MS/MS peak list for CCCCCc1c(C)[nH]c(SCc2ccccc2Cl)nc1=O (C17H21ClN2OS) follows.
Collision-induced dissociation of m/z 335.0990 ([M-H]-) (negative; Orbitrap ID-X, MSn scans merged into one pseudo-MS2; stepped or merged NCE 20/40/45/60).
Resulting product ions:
41.998 10 CNO-
57.976 95
122.049 17 C6H6N2O-
167.028 36 C7H7N2OS-
179.119 26 C10H15N2O-
209.072 19
210.080 8
244.041 4
298.114 4
299.122 17 C17H19N2OS-
301.111 17
335.099 100 C17H20ClN2OS-
